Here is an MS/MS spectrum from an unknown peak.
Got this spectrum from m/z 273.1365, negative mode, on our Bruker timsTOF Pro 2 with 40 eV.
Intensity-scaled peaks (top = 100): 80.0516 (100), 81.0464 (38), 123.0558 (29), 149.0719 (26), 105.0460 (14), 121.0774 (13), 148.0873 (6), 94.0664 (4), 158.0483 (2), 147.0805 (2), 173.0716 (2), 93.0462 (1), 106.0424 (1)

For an [M-H]- ion, the uncharged species has mass 273.1365 + 1.0073 = 274.1438 Da.
Elemental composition C14H18N4O2 (+2.9 ppm, RDBE 8), picked from 13 formulas within 10 ppm.
Major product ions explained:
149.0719 C8H9N2O-, loss of C6H8N2O
148.0873 C8H10N3-, loss of C6H7NO2
123.0558 C6H7N2O-, loss of C8H10N2O
121.0774 C7H9N2-, loss of C7H8N2O2
105.0460 C6H5N2-, loss of C8H12N2O2
81.0464 C4H5N2-, loss of C10H12N2O2
80.0516 C5H6N-, loss of C9H11N3O2
Substructure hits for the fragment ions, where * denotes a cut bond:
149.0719 *C1CC(O)C1n1cc(C)cn1
148.0873 *NC1CC(*)C1n1cc(C)cn1
123.0558 *NC(=O)c1[nH]ccc1C
81.0464 *n1cc(C)cn1
Compound: Cc1cnn(C2C(O)CC2NC(=O)c2[nH]ccc2C)c1; Formula: C14H18N4O2
